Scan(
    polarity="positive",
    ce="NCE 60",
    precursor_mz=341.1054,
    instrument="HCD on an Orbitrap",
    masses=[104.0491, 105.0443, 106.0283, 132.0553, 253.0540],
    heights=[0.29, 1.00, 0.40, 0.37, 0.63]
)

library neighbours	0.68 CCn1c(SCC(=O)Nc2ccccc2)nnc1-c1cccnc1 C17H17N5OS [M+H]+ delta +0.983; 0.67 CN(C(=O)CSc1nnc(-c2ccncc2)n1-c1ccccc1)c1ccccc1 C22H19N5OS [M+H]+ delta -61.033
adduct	[M+H]+
formula	C17H16N4O2S
smiles	CCOC(=O)CSc1nnc(-c2cccnc2)n1-c1ccccc1
